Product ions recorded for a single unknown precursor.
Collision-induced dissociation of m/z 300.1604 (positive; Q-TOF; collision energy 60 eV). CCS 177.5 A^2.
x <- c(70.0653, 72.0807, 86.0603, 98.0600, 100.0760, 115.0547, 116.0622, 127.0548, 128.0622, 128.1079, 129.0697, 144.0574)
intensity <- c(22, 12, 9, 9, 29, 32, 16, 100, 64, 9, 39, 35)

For [M+H]+ the neutral molecule weighs 300.1604 - 1.0073 = 299.1531.
My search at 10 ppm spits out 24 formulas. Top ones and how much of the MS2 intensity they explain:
C18H21NO3 +3.3 ppm, 100%
C9H26N5O2PS -4.5 ppm, 91%
C16H18FN5 -5.0 ppm, 76%
Formula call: C18H21NO3 | +3.3 ppm | RDBE 9
Given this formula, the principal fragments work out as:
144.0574 C10H8O+, loss of C8H14NO2
129.0697 C10H9+, loss of C8H13NO3
128.0622 C10H8+, loss of C8H14NO3
127.0548 C10H7+, loss of C8H15NO3
115.0547 C9H7+, loss of C9H15NO3
100.0760 C5H10NO+, loss of C13H12O2; methylene-morpholinium
70.0653 C4H8N+, loss of C14H14O3
Give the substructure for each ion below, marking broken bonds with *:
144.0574 *Oc1ccc2ccccc2c1
129.0697 *c1ccc2ccccc2c1
128.0622 *c1ccc2ccccc2c1
127.0548 *c1ccc2ccccc2c1
Spectrum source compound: CC1CN(C(=O)COc2ccc3ccccc3c2)CC(C)O1, C18H21NO3.
